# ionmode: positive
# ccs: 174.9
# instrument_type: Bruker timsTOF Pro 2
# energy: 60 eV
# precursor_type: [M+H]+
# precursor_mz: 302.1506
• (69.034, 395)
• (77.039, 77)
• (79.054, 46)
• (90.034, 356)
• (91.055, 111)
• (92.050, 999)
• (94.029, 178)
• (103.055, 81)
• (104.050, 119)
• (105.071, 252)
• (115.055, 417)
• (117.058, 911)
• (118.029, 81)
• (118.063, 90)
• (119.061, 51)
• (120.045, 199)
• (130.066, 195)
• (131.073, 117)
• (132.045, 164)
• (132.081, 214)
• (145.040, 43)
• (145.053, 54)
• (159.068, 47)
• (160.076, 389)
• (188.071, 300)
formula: C16H19N3O3
precursor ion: C16H20N3O3+
fragments: 160.076 C10H10NO+, 117.058 C8H7N+, 92.050 C6H6N+, 90.034 C6H4N+, 69.034 C4H5O+
smiles: O=C(NC1CCCNC1=O)c1cccc(NC(=O)C2CC2)c1
